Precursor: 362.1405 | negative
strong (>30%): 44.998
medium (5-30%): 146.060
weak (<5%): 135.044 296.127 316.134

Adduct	[M+HCOO]-
Neutral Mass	317.1427
Formula	C18H20FNO3
Fragments	316.134 C18H19FNO3-
Smiles	O=C(CCc1ccccc1F)NCC1(O)CCCc2occc21
Instrument	Orbitrap ID-X
Collision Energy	20% (normalized)
